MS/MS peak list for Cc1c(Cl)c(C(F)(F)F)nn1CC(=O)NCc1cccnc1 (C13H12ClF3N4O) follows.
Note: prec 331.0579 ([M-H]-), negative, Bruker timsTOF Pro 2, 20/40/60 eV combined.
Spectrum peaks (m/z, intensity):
abundant, over 30% | 182.994, 197.009, 331.059
less abundant, 5 to 30% | 68.996, 105.045, 133.041
low abundance, up to 5% | 105.049
Ion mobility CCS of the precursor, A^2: 170.4
